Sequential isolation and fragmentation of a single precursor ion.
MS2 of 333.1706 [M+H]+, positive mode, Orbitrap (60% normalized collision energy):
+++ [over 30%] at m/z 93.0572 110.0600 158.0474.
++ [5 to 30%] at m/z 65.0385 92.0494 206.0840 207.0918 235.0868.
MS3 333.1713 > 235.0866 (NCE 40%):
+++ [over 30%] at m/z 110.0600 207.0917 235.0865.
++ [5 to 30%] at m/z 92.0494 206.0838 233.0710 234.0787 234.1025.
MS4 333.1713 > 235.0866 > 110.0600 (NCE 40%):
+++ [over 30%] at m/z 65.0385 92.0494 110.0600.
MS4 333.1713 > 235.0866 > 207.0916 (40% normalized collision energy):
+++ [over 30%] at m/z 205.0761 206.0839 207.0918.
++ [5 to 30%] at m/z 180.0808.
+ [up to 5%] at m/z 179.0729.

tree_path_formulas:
C20H21N4O+ -(C5H10N2)-> C15H11N2O+ -(C9H3N)-> C6H8NO+
C20H21N4O+ -(C5H10N2)-> C15H11N2O+ -(CO)-> C14H11N2+
What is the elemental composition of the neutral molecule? C20H20N4O. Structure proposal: CCCCc1nnc(-c2cc3ccccc3n2Cc2ccccn2)o1.
